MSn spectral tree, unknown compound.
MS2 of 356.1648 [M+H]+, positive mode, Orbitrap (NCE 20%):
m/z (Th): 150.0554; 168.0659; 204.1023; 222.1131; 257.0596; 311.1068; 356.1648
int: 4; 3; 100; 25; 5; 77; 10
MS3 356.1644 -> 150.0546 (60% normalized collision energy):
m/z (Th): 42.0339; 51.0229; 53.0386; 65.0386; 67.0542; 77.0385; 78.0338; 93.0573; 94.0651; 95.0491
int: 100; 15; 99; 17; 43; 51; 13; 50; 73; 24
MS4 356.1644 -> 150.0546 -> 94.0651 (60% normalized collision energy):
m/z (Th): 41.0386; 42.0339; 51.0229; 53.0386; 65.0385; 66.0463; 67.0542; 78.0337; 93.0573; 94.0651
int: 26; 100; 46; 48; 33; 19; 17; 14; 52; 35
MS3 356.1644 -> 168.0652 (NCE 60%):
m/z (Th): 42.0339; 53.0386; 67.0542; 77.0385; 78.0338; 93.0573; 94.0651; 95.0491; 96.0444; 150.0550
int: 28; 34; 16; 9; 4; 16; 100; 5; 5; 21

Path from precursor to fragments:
C16H26N3O4S+ -(C8H18N2O2S)-> C8H8NO2+ -(C2O2)-> C6H8N+
Candidate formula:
C16H25N3O4S
What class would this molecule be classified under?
Pyridines and derivatives / Pyridinecarboxylic acids and derivatives
In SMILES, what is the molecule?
Cc1cc(C)n(CC2CC2)c(=O)c1C(=O)NCCS(=O)(=O)N(C)C
